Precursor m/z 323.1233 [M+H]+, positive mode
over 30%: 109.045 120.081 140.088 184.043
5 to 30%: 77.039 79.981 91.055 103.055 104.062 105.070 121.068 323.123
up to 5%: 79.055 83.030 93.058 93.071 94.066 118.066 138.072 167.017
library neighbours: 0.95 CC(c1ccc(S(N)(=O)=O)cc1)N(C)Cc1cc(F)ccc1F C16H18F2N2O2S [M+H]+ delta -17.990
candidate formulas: C10H18F4N2O5 (+2.6 ppm), C16H19FN2O2S (+2.8 ppm), C10H22Cl2F2N4O (+6.7 ppm), C14H27O2PS2 (-9.3 ppm); 62 CHNOPSFCl formulas within 10 ppm
formula: C16H19FN2O2S
fragments: 184.043 C8H10NO2S+, 140.088 C8H11FN+, 109.045 C7H6F+
smiles: CC(c1ccc(S(N)(=O)=O)cc1)N(C)Cc1ccccc1F
instrument: Bruker timsTOF Pro 2
collision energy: stepped 20/40/60 eV
ccs: 177.1
